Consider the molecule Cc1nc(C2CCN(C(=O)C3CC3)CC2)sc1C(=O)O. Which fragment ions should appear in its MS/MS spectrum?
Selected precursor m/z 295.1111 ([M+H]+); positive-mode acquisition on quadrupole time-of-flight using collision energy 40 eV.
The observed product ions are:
over 30%: 210.058 [C10H12NO2S+],227.085 [C10H15N2O2S+] | 5 to 30%: 69.034 [C4H5O+],82.066 [C5H8N+],95.073 [C6H9N+],96.081 [C6H10N+],126.038 [C6H8NS+],140.053 [C7H10NS+],144.011 [C5H6NO2S+],166.069 [C9H12NS+],183.095 [C9H15N2S+],184.042 [C8H10NO2S+],225.070 [C10H13N2O2S+] | up to 5%: 88.022,94.066 [C6H8N+],149.107,176.095,181.019 [C8H7NO2S+],182.026 [C8H8NO2S+],195.036 [C9H9NO2S+]
